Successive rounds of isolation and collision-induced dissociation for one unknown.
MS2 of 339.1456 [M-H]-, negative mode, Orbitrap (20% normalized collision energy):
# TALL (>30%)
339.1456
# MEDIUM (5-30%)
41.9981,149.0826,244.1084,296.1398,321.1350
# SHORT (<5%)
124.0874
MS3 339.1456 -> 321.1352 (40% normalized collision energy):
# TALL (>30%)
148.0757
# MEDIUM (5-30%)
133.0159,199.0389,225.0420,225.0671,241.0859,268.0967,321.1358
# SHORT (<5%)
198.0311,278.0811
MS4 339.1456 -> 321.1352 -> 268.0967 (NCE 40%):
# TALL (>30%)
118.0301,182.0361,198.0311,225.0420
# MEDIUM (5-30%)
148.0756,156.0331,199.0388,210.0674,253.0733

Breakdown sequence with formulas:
C18H19N4O3- -(H2O)-> C18H17N4O2- -(C4H5)-> C14H12N4O2-
Formula	C18H20N4O3
Smiles	C#CCCOc1ccc(C(=O)Nc2c(C(N)=O)n[nH]c2C(C)C)cc1
